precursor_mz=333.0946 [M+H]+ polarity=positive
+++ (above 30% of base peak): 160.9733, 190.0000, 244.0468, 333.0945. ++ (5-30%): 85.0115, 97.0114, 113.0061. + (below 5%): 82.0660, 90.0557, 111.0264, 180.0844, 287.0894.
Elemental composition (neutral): C13H20N2O4S2. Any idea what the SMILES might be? OC(=O)CN(C)C1CCN(S(=O)(=O)c2sccc2C)CC1. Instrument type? Bruker timsTOF Pro 2. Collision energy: 20/40/60 eV combined. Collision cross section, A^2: 170.3.
